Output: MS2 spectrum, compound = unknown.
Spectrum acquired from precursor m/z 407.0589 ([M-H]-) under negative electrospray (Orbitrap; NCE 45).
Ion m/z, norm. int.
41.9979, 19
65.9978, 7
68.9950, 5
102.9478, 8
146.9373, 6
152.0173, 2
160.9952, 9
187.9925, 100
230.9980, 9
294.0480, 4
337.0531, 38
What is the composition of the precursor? C15H9F6N4O3-
Neutral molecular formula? C15H10F6N4O3
What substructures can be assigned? urea; benzene ring; pyrimidine; trifluoromethyl
Can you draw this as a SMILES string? N1C(=O)Nc2c(c(=O)[nH]c(=O)n2-c2ccc(C)cc2)C1(C(F)(F)F)C(F)(F)F
